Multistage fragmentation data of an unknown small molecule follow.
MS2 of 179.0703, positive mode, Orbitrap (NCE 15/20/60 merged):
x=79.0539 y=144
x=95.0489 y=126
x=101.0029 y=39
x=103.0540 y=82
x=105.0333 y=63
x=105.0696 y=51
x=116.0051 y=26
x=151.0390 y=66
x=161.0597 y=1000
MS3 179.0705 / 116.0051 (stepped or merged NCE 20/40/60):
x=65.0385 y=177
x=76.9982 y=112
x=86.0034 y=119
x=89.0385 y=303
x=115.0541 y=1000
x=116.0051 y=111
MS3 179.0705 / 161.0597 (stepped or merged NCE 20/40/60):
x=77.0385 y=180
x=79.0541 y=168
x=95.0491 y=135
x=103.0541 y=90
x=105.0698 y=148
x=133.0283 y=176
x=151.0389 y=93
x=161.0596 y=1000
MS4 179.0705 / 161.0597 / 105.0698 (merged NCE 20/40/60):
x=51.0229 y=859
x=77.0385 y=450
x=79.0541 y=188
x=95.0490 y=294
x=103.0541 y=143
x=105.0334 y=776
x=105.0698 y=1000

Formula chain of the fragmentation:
C10H11O3+, minus H2O gives C10H9O2+, minus C2O2 gives C8H9+
1. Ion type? [M+H]+
2. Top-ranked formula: C10H10O3
3. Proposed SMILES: OC(=O)c1cccc2c1OC(C)C2
